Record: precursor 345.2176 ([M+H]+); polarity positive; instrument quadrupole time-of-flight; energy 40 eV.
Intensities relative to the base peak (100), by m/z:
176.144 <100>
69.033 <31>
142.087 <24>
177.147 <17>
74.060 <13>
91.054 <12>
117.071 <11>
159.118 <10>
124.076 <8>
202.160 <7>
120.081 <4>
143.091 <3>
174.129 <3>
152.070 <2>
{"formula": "C20H28N2O3", "smiles": "CC(O)C(NC(=O)C1CC1)C(=O)N1CC(c2ccccc2)C(C)(C)C1"}
